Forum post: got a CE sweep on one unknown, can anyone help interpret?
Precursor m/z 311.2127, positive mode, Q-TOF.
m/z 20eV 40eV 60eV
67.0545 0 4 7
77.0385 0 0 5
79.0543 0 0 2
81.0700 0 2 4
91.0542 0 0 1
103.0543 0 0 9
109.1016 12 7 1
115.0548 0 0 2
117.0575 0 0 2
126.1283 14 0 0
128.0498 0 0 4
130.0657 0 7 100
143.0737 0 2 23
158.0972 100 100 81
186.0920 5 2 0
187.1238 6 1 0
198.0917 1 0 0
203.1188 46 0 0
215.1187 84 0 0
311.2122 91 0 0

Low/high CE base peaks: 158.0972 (C11H12N+) / 130.0657 (C9H8N+).
adduct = [M+H-H2O]+
formula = C20H28N2O2
smiles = CCn1cc(CC(=O)NCC(C)(O)C2CCCC2)c2ccccc21
